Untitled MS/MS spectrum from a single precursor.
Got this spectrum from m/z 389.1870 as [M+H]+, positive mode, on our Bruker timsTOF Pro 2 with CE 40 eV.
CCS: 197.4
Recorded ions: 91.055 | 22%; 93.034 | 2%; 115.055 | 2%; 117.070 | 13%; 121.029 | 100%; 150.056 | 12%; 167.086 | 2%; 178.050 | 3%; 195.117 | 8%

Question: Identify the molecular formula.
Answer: C24H24N2O3
Question: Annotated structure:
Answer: CC(NC(=O)c1ccccc1OCC(N)=O)C(c1ccccc1)c1ccccc1
